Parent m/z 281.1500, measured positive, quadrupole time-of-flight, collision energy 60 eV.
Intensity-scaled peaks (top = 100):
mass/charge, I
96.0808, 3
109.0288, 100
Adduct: [M+H]+
Formula: C14H20N2O4
Smiles: CNC(=O)CC1(O)CCCN(C(=O)c2ccc(C)o2)C1
